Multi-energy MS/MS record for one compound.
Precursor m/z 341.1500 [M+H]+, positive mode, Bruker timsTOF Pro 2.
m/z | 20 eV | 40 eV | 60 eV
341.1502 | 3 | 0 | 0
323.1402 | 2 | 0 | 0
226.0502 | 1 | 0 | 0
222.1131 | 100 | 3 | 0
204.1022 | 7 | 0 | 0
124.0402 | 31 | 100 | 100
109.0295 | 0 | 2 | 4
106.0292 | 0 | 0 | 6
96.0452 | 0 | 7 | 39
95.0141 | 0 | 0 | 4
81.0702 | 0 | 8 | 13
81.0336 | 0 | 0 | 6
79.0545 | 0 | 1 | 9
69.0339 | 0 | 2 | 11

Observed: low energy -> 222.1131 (C12H16NO3+) base peak; high energy -> 124.0402 (C6H6NO2+) base peak.
- Provide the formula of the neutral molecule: C19H20N2O4
- What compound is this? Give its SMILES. N#Cc1cccc(OCc2ccoc2C(=O)NC2CCC(O)CC2)c1
- What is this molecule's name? 3-[(3-cyanophenoxy)methyl]-N-(4-hydroxycyclohexyl)furan-2-carboxamide
